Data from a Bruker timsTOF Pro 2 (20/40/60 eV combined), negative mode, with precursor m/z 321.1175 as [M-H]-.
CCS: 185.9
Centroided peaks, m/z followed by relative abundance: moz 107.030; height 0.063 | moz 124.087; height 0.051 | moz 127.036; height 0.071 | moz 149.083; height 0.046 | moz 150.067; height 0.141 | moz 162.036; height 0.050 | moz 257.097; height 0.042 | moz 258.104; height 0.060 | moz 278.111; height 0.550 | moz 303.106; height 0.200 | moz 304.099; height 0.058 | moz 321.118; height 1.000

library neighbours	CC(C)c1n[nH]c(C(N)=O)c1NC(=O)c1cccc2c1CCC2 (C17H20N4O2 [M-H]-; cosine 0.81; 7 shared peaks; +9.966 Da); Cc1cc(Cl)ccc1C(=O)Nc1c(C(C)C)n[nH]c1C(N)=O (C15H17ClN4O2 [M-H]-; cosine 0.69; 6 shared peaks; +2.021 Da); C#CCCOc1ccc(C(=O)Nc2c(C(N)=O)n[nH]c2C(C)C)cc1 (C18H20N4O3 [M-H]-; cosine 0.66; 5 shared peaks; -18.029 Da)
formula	C15H16F2N4O2
precursor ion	C15H15F2N4O2-
fragments	303.106 C15H13F2N4O-, 278.111 C14H14F2N3O-, 150.067 C7H8N3O-
smiles	CC(C)c1n[nH]c(C(N)=O)c1NC(=O)c1cccc(C(F)F)c1
